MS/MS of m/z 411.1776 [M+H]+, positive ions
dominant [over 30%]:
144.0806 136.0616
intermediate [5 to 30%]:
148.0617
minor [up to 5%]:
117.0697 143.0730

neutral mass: 410.1703
formula: C20H22N6O4
fragments: 148.0617 C6H6N5+; 144.0806 C10H10N+; 136.0616 C5H6N5+
diagnostic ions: 136.0616 = protonated adenine
rdbe: 13
name: A2AR-agonist-1
smiles: OCC1OC(n2cnc3c(NCCc4c[nH]c5ccccc45)ncnc32)C(O)C1O
instrument: Orbitrap ID-X
collision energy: 60% (normalized)
